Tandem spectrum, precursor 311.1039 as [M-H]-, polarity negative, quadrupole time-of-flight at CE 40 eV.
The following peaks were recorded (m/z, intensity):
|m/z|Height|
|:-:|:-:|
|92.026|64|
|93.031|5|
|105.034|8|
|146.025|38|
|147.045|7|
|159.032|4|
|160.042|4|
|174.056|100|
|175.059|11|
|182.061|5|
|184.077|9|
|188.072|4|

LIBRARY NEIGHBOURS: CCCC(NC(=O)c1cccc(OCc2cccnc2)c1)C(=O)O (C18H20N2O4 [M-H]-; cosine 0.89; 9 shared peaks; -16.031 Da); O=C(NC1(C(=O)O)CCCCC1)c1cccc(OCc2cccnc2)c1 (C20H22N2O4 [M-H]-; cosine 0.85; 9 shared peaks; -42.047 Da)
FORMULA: C17H16N2O4
FRAGMENTS: 184.077 C12H10NO-; 174.056 C10H8NO2-; 146.025 C8H4NO2-; 105.034 C7H5O-; 92.026 C6H4O-
SMILES: c1ccc(C(=O)NC2(C(=O)O)CC2)cc1OCc1cccnc1
